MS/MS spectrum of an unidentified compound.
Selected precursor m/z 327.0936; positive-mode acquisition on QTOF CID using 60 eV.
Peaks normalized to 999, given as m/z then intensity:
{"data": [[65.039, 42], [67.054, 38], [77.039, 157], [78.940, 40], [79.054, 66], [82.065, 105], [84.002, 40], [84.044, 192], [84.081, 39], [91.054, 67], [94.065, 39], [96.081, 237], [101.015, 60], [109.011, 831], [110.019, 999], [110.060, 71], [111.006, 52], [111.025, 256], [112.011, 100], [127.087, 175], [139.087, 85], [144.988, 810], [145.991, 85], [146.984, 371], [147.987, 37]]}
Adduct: [M+H]+
Neutral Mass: 326.0856
Fragments: 144.988 C6H6ClS+, 110.019 C6H6S+, 109.011 C6H5S+
Formula: C15H19ClN2O2S
Smiles: CC(C(=O)N1CCCC2(CNC(=O)C2)C1)c1ccc(Cl)s1
Name: 7-[2-(5-chlorothiophen-2-yl)propanoyl]-2,7-diazaspiro[4.5]decan-3-one
